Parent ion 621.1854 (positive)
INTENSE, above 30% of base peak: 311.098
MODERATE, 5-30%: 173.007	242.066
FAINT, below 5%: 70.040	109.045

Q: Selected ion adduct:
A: [2M+H]+
Q: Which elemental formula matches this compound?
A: C13H15FN4O2S
Q: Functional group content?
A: sulfonamide; benzene ring; pyrrolidine; aryl fluoride
Q: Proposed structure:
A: Cc1ccc(F)c(S(=O)(=O)N2CCC(n3cncn3)C2)c1
Q: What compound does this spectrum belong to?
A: 1-[1-(2-fluoro-5-methylbenzenesulfonyl)pyrrolidin-3-yl]-1H-1,2,4-triazole
Q: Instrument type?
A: Bruker timsTOF Pro 2
Q: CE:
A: stepped 20/40/60 eV
Q: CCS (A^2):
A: 234.5
